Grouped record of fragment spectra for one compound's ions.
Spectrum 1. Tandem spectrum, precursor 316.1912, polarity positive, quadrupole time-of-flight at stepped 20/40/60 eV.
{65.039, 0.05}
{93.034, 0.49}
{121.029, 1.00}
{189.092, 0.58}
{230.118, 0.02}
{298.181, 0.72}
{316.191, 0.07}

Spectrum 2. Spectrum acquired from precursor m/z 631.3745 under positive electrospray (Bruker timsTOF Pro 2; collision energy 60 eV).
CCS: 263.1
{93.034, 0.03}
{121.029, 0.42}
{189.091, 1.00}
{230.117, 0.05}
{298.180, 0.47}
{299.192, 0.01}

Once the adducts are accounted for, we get 315.1839 from 316.1912 as [M+H]+; 315.1836 from 631.3745 as [2M+H]+.
Q: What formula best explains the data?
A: C19H25NO3
Q: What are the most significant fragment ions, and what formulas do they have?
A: from the [2M+H]+ precursor, 298.180 C19H24NO2+; 230.117 C14H16NO2+; 189.091 C12H13O2+; 121.029 C7H5O2+
Q: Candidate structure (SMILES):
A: O=C(c1cccc(OC2CCCC2)c1)N1CCC(O)(C2CC2)C1
